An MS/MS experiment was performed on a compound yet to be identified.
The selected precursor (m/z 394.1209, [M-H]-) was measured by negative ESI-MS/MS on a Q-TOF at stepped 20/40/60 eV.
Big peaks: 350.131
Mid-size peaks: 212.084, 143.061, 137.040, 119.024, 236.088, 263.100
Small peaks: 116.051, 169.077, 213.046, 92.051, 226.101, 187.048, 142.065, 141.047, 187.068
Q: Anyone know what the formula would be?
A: C21H18FN3O4
Q: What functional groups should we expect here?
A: carboxylic acid, amide, benzene ring, morpholine, pyrazole, aryl fluoride
Q: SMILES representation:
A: O=C(O)c1cc(C(=O)N2CCOC(c3cccc(F)c3)C2)n(-c2ccccc2)n1
Q: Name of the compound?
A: 5-[2-(3-fluorophenyl)morpholine-4-carbonyl]-1-phenyl-1H-pyrazole-3-carboxylic acid
